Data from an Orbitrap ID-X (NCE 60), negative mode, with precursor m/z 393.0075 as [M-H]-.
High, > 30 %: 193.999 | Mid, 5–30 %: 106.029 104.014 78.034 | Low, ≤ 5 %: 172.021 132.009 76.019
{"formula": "C15H8ClF5N2O3", "smiles": "c1(Cl)ccc(NC(=O)Nc2ccc3c(c2)OC(F)(F)O3)cc1C(F)(F)F"}
